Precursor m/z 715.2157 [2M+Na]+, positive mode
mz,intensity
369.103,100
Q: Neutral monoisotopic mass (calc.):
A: 346.1129
Q: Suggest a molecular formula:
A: C18H16F2N2O3
Q: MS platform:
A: Bruker timsTOF Pro 2
Q: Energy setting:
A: 40 eV
Q: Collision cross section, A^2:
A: 254.7
